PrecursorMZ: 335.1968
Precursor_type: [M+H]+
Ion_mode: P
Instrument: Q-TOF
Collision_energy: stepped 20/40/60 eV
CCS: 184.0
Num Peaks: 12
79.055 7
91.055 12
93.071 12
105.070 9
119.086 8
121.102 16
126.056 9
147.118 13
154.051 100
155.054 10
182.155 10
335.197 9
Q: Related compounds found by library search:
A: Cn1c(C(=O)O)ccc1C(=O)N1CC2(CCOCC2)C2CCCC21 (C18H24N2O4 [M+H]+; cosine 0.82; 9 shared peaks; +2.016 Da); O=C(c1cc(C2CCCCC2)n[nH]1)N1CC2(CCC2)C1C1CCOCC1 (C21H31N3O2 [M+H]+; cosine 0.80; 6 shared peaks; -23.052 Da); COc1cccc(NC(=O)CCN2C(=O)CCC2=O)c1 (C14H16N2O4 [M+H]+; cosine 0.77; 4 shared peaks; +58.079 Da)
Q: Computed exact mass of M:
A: 334.1893
Q: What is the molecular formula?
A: C18H26N2O4
Q: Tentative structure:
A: N1(CCC(=O)N2CC3(CCC3)C2C2CCOCC2)C(=O)CCC1=O
